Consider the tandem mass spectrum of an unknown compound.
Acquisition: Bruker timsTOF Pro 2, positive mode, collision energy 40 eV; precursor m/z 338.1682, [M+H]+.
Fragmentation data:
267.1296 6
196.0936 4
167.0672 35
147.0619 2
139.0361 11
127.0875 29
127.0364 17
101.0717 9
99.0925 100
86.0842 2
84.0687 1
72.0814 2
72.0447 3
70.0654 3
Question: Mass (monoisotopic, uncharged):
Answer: 337.1602
Question: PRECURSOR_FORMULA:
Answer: C17H22F2N3O2+
Question: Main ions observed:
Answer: 167.0672 C10H9F2+; 139.0361 C8H5F2+; 127.0875 C6H11N2O+; 127.0364 C7H5F2+; 99.0925 C5H11N2+
Question: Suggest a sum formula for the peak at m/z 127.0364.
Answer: C7H5F2+
Question: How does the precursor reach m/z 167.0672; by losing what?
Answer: C7H13N3O2
Question: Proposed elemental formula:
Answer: C17H21F2N3O2
Question: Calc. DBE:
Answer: 8
Question: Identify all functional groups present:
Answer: amide, lactam, tertiary amine, benzene ring, piperazine, aryl fluoride
Question: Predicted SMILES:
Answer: CN1CCN(CC(=O)NCC2(c3ccc(F)cc3F)CC2)CC1=O
